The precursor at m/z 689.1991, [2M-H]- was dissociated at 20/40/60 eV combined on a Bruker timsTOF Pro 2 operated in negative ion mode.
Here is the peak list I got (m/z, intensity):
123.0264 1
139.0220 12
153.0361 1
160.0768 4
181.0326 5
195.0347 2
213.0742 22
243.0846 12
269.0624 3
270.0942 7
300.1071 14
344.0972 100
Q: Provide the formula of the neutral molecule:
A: C18H19NO4S
Q: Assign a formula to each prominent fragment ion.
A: 344.0972 C18H18NO4S-, 300.1071 C17H18NO2S-, 139.0220 C7H7OS-
Q: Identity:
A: 2-{N-[(4-methylphenyl)methyl]-1-{4H,6H,7H-thieno[3,2-c]pyran-2-yl}formamido}acetic acid
Q: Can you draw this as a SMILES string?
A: Cc1ccc(CN(CC(=O)O)C(=O)c2cc3c(s2)CCOC3)cc1
